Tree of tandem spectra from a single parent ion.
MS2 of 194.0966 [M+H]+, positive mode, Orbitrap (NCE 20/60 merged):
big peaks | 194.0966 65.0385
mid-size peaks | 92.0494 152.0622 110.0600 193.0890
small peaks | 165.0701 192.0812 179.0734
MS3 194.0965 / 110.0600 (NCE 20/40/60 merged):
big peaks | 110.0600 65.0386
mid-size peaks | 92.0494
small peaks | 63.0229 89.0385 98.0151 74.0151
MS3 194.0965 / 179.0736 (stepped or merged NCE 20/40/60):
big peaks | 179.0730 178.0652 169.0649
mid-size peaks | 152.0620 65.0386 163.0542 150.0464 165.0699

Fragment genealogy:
C14H12N+, minus CH3 gives C13H9N+
- Empirical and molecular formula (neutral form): C14H11N
- Resolved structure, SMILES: Cc1cccc(C#Cc2ccccc2)n1
- What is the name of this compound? MPEP
